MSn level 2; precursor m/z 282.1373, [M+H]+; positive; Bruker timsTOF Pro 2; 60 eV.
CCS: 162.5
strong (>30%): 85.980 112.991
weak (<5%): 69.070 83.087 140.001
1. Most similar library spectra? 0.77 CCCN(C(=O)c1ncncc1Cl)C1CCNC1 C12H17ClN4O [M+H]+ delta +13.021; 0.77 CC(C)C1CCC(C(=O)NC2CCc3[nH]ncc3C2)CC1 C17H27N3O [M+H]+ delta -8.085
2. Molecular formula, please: C14H20ClN3O
3. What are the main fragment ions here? 112.991 C4H2ClN2+, 83.087 C6H11+, 69.070 C5H9+
4. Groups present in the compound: amide; pyrimidine; aryl chloride
5. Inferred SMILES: N(C(=O)c1ncncc1Cl)C1CCC(C)(C)CC1C
